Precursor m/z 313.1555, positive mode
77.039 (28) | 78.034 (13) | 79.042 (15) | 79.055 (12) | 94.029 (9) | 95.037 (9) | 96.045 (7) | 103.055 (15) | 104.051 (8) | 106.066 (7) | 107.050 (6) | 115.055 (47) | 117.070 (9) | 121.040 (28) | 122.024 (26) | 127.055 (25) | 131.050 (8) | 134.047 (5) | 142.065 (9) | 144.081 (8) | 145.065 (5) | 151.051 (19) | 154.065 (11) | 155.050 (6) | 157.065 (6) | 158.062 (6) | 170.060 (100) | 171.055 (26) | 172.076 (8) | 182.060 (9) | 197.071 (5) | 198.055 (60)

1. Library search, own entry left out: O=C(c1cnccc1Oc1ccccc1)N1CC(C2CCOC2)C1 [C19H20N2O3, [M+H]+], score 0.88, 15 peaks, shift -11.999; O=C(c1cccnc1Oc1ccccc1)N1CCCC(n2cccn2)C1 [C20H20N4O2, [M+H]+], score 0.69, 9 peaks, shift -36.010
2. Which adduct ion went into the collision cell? [M+H]+
3. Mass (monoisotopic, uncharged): 312.1474
4. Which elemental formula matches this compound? C18H20N2O3
5. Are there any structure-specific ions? 77.039 = phenyl
6. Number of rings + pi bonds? 10
7. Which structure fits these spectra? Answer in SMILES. CC(C)(O)C1CN(C(=O)c2cnccc2Oc2ccccc2)C1
8. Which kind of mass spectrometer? Bruker timsTOF Pro 2
9. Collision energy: 60 eV
10. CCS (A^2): 180.8
